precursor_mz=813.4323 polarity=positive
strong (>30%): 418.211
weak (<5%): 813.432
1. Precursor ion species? [2M+Na]+
2. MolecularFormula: C23H29N3O3
3. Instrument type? Bruker timsTOF Pro 2
4. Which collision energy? stepped 20/40/60 eV
5. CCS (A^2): 283.2
